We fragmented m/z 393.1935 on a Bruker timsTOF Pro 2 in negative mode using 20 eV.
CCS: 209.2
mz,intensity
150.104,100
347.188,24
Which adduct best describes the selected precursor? [M+HCOO]-
Possible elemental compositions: C21H24N4O (+0.8 ppm), C13H25FN6O4 (+9.1 ppm), C18H34ClO2P (-9.2 ppm); 36 CHNOPSFCl formulas within 10 ppm
MolecularFormula: C21H24N4O
Major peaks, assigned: 347.188 C21H23N4O-; 150.104 C8H12N3-
Top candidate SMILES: N1(C(=O)NC(C)c2cccc3ccccc23)CCC(c2c[nH]cn2)CC1
